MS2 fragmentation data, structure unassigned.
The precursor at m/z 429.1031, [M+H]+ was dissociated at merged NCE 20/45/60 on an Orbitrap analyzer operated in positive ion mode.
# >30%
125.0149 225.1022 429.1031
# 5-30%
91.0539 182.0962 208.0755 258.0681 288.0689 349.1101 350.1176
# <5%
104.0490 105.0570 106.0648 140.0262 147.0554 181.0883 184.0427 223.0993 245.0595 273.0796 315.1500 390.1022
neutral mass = 428.0961
formula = C22H21ClN2O3S
groups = amide; aniline nitrogen; sulfonamide; benzene ring; aryl chloride
smiles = CS(=O)(=O)N(Cc1ccc(C(=O)NCc2ccccc2Cl)cc1)c1ccccc1
